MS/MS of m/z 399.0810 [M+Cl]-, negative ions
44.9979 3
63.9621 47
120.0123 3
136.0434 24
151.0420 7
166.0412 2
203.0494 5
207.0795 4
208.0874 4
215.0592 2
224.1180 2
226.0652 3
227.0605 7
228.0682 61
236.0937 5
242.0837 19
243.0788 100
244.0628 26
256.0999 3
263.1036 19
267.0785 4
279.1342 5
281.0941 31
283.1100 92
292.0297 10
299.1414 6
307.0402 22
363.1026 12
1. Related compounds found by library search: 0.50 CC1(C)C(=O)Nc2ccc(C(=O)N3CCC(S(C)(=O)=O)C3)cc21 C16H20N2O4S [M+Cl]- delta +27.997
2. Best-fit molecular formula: C15H17FN6O2S
3. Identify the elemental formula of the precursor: C15H17ClFN6O2S-
4. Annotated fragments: 228.0682 C11H7FN5-; 151.0420 C6H4FN4-; 136.0434 C4H10NO2S-; 120.0123 C3H6NO2S-; 63.9621 O2S-
5. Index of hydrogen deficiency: 10
6. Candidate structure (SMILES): CC(C)(C)NS(=O)(=O)c1cncc(-c2cc(F)c3nc(N)nn3c2)c1
7. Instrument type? Orbitrap ID-X
8. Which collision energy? 60% (normalized)
